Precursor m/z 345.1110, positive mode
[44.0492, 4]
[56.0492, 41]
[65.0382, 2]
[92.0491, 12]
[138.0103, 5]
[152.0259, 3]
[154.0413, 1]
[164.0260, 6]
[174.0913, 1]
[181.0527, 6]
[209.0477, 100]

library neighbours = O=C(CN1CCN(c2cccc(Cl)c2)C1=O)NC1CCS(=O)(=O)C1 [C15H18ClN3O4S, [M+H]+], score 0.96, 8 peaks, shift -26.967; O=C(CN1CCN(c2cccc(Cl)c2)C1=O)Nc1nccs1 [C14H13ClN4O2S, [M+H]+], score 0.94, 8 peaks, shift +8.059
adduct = [M+H]+
neutral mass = 344.1040
formula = C17H17ClN4O2
groups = amide; urea; benzene ring; pyridine; aryl chloride
smiles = O=C(CN1CCN(c2cccc(Cl)c2)C1=O)NCc1cccnc1
instrument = Orbitrap ID-X
collision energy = NCE 60
